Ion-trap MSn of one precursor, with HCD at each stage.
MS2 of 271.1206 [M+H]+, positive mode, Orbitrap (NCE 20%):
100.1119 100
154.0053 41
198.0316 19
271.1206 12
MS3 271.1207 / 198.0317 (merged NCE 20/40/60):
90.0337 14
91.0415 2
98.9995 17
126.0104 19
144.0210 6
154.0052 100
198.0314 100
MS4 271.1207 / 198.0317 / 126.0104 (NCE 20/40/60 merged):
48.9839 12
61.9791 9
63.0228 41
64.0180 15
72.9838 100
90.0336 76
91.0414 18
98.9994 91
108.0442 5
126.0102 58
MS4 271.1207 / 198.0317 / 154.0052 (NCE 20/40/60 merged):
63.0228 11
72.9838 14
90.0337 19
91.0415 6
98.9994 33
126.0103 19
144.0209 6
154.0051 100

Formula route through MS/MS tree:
C13H20ClN2O2+, minus C4H11N gives C9H9ClNO2+, minus C3H4O2 gives C6H5ClN+
C13H20ClN2O2+, minus C4H11N gives C9H9ClNO2+, minus C2H4O gives C7H5ClNO+
FORMULA: C13H19ClN2O2
SMILES: O(CCN(CC)CC)C(=O)c1ccc(N)cc1Cl
NAME: Chloroprocaine
